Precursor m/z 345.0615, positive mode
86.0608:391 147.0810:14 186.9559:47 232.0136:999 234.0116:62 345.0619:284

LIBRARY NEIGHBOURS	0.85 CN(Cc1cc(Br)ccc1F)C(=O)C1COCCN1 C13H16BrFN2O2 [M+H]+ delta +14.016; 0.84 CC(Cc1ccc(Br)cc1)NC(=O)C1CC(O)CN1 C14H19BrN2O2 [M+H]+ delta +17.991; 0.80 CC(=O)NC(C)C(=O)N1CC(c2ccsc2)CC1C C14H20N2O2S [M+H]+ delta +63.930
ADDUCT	[M+H]+
NEUTRAL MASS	344.0536
FORMULA	C14H18BrFN2O2
SMILES	c1c(Br)ccc(F)c1CN(CC)C(=O)C1COCCN1
INSTRUMENT	Bruker timsTOF Pro 2
COLLISION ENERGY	20 eV
CCS	172.1
